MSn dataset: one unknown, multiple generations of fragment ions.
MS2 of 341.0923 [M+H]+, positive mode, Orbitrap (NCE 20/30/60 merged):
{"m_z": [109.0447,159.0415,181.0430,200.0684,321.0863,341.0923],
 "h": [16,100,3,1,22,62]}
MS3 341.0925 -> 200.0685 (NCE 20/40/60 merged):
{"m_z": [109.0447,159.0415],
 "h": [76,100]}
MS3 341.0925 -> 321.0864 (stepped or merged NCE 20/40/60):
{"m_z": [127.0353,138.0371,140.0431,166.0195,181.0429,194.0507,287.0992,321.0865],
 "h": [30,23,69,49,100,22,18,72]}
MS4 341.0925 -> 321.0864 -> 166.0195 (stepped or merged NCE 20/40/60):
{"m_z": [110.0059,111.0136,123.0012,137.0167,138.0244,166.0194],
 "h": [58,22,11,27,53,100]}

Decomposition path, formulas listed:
C16H16F3N2OS+ -(FH)-> C16H15F2N2OS+ -(C9H9F2)-> C7H6N2OS+
FORMULA	C16H15F3N2OS
SMILES	O=c1nc(SCc2ccc(C(F)(F)F)cc2)c2c([nH]1)CCCC2
